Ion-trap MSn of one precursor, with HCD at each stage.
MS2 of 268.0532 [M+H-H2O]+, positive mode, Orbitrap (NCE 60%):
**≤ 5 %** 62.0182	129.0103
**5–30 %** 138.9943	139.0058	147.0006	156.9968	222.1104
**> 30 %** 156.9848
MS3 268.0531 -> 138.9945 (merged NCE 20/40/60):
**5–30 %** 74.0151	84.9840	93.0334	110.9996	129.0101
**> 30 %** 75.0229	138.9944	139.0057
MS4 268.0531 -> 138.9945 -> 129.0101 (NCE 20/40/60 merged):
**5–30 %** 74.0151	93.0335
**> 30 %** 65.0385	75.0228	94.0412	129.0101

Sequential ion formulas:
C13H12ClFNO2+ -(C6H8FNO)-> C7H4ClO+
FORMULA: C13H13ClFNO3
SMILES: c1cc(F)c(C(=O)N2CCCC(C(=O)O)C2)c(Cl)c1
